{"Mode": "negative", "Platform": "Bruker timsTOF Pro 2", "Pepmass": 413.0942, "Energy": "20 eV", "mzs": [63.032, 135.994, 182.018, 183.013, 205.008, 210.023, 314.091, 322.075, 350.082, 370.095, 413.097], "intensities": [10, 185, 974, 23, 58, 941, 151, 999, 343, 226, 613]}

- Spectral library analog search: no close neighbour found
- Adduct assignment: [M-H]-
- Anyone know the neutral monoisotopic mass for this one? 414.1007
- Formula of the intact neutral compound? C19H16ClFN6O2
- Neutral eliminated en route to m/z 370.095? C2F
- Annotated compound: 6-[1-(4-chloro-2-fluorophenyl)-5-methyl-1H-1,2,3-triazole-4-amido]-2,3-dihydro-1H-indole-1-carboxamide
- Which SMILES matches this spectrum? C(N)(=O)N1CCc2ccc(NC(=O)c3nnn(-c4ccc(Cl)cc4F)c3C)cc21
